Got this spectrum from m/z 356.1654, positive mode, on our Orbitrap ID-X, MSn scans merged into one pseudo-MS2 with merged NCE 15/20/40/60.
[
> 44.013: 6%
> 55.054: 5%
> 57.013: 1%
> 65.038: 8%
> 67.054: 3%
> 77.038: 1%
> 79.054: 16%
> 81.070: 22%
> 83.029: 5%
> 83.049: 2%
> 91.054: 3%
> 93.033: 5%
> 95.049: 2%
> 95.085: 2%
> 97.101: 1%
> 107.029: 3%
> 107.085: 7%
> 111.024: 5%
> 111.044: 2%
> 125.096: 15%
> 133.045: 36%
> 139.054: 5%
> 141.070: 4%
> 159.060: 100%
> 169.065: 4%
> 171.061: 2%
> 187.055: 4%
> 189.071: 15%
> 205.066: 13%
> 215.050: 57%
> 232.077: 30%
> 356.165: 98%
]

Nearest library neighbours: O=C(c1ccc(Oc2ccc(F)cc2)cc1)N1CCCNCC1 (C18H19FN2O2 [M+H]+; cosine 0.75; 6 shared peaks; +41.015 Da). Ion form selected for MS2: [M+H]+. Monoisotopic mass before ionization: 355.1584. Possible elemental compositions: C18H27Cl2N3 (-0.2 ppm), C21H22FNO3 (-0.7 ppm), C9H22F5N7S (+1.0 ppm), C12H25N3O9 (-2.7 ppm), C16H22F5NO2 (+3.0 ppm); 29 CHNOPSFCl formulas within 5 ppm. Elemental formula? C21H22FNO3. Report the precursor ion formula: C21H23FNO3+. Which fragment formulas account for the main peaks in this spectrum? 232.077 C13H11FNO2+; 215.050 C13H8FO2+; 189.071 C12H10FO+; 159.060 C11H8F+; 125.096 C8H13O+; 81.070 C6H9+; 79.054 C6H7+; 65.038 C5H5+. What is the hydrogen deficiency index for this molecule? 11. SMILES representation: c1c(Oc2ccc(F)cc2)cccc1C(=O)NC1CCC12CCOCC2.
